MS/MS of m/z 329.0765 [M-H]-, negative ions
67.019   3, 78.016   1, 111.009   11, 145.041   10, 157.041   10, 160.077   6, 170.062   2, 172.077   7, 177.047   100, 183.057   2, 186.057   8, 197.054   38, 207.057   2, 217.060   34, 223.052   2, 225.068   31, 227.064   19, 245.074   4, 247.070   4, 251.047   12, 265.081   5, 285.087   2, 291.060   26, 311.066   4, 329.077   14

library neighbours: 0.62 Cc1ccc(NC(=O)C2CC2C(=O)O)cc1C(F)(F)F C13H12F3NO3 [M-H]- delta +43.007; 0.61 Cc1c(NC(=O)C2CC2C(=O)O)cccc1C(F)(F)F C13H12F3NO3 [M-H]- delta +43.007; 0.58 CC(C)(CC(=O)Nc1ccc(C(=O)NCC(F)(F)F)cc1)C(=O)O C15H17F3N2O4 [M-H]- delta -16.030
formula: C14H13F3N2O4
groups: carboxylic acid; amide; benzene ring; trifluoromethyl
smiles: O=C(NCC(F)(F)F)c1ccccc1NC(=O)C1CC1C(=O)O
instrument: Orbitrap ID-X
collision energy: NCE 30
